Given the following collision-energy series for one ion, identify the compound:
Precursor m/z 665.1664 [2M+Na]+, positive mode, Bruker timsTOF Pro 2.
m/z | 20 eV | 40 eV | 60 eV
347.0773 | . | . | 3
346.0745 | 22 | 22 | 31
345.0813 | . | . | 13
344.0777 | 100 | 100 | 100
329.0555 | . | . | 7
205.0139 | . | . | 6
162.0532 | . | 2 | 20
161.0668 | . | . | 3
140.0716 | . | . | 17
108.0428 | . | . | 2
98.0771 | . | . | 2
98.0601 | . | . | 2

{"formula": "C15H16ClN3O3", "name": "1-{2-[3-(3-chloro-2-methoxyphenyl)-1,2,4-oxadiazol-5-yl]ethyl}pyrrolidin-2-one", "smiles": "COc1c(Cl)cccc1-c1noc(CCN2CCCC2=O)n1"}
